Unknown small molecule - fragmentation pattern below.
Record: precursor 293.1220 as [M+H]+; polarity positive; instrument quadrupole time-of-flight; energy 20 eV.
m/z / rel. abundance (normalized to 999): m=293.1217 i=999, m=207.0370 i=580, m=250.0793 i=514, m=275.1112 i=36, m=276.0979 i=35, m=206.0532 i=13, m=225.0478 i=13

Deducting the [M+H]+ adduct from the precursor gives 293.1220 - 1.0073 = 292.1147 Da.
Accurate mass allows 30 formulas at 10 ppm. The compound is C14H14F2N4O (+4.0 ppm, 9 rings plus double bonds).
Annotated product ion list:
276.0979 C14H12F2N3O+, loss of ammonia (H3N)
275.1112 C14H13F2N4+, loss of water (H2O)
250.0793 C12H10F2N3O+, loss of C2H5N
207.0370 C10H5F2N2O+, loss of C4H10N2
Assigned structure O=C(c1ccn(-c2c(F)cccc2F)n1)N1CCNCC1; molecular formula C14H14F2N4O.
